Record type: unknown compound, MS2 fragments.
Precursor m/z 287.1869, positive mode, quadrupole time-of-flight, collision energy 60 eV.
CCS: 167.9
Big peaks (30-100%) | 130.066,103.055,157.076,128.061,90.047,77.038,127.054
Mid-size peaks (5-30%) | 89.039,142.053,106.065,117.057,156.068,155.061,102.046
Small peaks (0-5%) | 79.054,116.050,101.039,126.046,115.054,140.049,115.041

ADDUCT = [M+H]+
FORMULA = C16H22N4O
NAME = [(4-methylmorpholin-2-yl)methyl]({[4-(1H-pyrazol-1-yl)phenyl]methyl})amine
SMILES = CN1CCOC(CNCc2ccc(-n3cccn3)cc2)C1
